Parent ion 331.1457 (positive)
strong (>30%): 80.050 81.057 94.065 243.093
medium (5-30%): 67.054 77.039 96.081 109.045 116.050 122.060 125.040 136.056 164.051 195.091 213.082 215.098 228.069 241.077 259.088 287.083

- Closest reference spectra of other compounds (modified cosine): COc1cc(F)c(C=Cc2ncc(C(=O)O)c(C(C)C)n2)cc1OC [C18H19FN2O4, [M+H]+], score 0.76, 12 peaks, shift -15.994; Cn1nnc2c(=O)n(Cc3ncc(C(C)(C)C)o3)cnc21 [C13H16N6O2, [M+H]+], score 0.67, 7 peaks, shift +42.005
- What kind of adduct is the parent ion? [M+H]+
- Give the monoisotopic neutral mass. 330.1380
- Determine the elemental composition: C18H19FN2O3
- Give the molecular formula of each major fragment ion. 287.083 C15H12FN2O3+, 259.088 C14H12FN2O2+, 243.093 C14H12FN2O+, 241.077 C14H10FN2O+, 77.039 C6H5+
- What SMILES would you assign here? CCOc1ccc(C=Cc2ncc(C(=O)O)c(C(C)C)n2)cc1F
- Instrument: Bruker timsTOF Pro 2
- Collision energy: 60 eV
- CCS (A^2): 188.4
